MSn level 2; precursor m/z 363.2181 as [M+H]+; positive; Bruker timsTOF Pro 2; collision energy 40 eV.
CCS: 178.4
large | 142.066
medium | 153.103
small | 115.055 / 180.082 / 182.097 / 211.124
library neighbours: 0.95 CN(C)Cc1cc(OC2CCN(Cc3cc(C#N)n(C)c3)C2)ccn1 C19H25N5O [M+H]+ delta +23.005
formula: C22H26N4O
fragments: 211.124 C14H15N2+; 153.103 C8H13N2O+; 142.066 C10H8N+
groups: tertiary amine, benzene ring, pyridine, pyrrolidine
smiles: CN(C)Cc1cc(OC2CCN(Cc3cccc4cnccc34)C2)ccn1
